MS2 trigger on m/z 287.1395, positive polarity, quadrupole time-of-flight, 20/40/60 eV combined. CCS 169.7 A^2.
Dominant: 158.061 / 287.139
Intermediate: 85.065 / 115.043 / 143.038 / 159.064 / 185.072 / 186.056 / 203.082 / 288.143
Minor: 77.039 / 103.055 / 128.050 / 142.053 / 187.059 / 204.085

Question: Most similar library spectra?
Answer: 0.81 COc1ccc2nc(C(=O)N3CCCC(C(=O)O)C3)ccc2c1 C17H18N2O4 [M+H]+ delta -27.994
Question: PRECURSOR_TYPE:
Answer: [M+H]+
Question: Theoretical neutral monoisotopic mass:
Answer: 286.1317
Question: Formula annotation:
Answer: C16H18N2O3
Question: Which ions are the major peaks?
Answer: 203.082 C11H11N2O2+; 186.056 C11H8NO2+; 185.072 C11H9N2O+; 158.061 C10H8NO+; 143.038 C9H5NO+; 142.053 C9H6N2+; 115.043 C8H5N+; 85.065 C5H9O+
Question: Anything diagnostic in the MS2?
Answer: 77.039 = phenyl
Question: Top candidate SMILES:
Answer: COc1ccc2nc(C(=O)NC3(C)CCOC3)ccc2c1
